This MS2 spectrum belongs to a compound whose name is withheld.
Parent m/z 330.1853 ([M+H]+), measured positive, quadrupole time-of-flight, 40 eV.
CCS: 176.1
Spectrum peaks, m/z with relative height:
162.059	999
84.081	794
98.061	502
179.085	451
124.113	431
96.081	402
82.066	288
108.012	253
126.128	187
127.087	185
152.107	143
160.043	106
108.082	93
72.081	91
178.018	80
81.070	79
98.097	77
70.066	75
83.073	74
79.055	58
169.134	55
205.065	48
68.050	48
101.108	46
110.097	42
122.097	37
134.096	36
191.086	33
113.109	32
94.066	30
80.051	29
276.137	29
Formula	C15H27N3O3S
Smiles	CS(=O)(=O)N1CCC(CNC(=O)N(CC2CC2)CC2CC2)C1
